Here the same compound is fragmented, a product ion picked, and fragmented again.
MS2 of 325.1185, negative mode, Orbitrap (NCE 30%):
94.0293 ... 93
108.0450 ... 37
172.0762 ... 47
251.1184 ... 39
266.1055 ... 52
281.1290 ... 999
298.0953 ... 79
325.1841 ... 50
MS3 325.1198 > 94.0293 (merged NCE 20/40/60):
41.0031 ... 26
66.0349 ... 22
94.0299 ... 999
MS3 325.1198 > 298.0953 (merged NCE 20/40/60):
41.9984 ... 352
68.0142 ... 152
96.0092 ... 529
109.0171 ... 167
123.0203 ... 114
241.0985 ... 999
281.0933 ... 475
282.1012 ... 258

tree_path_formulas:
C18H17N2O4- -(C13H13NO3)-> C5H4NO-
C18H17N2O4- -(C2H3)-> C16H14N2O4-
adduct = [M-H]-
formula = C18H18N2O4
smiles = COc1cc(C(=O)O)nc(C(=O)NCC2(c3ccccc3)CC2)c1
